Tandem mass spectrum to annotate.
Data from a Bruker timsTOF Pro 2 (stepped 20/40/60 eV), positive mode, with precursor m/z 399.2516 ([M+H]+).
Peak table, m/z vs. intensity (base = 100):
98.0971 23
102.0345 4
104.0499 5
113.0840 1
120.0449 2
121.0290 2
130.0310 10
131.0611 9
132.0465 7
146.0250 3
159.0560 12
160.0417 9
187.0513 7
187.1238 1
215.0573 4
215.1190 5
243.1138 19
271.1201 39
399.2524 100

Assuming [M+H]+, what neutral mass results? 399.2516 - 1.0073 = 398.2443 Da.
10 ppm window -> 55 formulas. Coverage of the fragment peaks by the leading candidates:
C16H33F3N6S +0.9 ppm, 77%
C21H30N6O2 +3.3 ppm, 94%
C18H34ClF3N4 +4.8 ppm, 80%
C16H31ClN10 +5.4 ppm, 94%
Equal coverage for C21H30N6O2 and C16H31ClN10 in the MS/MS; the formula we report is C21H30N6O2 (+3.3 ppm, RDBE 10).
Candidate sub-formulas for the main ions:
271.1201 C14H15N4O2+, loss of C7H16N2
243.1138 C14H15N2O2+, loss of C7H16N4
187.0513 C10H7N2O2+, loss of C11H24N4
160.0417 C9H6NO2+, loss of C12H25N5
159.0560 C9H7N2O+, loss of C12H24N4O
132.0465 C8H6NO+, loss of C13H25N5O
131.0611 C8H7N2+, loss of C13H24N4O2
130.0310 C8H4NO+, loss of C13H27N5O
98.0971 C6H12N+, loss of C15H19N5O2
Bond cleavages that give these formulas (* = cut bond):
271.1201 *C(=O)c1ccc(NC(=O)c2cn(C(C)(C)C)nn2)cc1
132.0465 *c1ccc(C(=O)N(*)C)cc1
130.0310 *c1ccc(C(=O)N(*)C)cc1
98.0971 *C1CCCN(C)C1
The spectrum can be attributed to 1-tert-butyl-N-{4-[methyl(1-methylpiperidin-3-yl)carbamoyl]phenyl}-1H-1,2,3-triazole-4-carboxamide, C21H30N6O2, CN1CCCC(N(C)C(=O)c2ccc(NC(=O)c3cn(C(C)(C)C)nn3)cc2)C1.
